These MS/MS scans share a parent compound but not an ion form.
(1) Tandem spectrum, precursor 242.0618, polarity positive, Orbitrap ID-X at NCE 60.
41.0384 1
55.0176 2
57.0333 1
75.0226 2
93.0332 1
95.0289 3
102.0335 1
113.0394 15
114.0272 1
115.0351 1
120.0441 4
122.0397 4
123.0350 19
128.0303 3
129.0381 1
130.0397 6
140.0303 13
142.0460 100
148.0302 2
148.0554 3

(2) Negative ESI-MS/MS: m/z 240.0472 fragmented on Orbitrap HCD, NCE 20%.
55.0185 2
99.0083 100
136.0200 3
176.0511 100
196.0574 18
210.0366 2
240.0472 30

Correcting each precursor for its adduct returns 241.0545 from 242.0618 as [M+H]+, 241.0545 from 240.0472 as [M-H]-.
formula	C11H9F2NO3
fragments	from the [M-H]- precursor, 196.0574 C10H8F2NO-, 176.0511 C10H7FNO-, 99.0083 C4H3O3-
smiles	O=C(O)C1CC(=O)N(c2c(F)cccc2F)C1
